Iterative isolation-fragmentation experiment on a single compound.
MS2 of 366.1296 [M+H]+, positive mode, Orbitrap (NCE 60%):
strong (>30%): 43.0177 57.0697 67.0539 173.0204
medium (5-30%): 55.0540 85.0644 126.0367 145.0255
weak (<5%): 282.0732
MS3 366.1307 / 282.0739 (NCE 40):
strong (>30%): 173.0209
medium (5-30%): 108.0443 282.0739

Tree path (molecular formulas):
C19H19F3NO3+, minus C5H8O gives C14H11F3NO2+
formula: C19H18F3NO3
smiles: O=C(Nc1ccc(OCC2CCCO2)cc1)c1cccc(C(F)(F)F)c1
name: N-[4-(tetrahydro-2-furanylmethoxy)phenyl]-3-(trifluoromethyl)benzamide
